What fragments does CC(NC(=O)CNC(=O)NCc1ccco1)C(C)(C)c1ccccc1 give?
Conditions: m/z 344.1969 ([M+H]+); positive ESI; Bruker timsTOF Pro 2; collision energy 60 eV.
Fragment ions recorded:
91.055 100
105.070 74 C8H9+
81.034 29 C5H5O+
79.054 6 C6H7+
77.039 6 C6H5+
103.055 5 C8H7+
65.039 2 C5H5+
CCS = 185.0
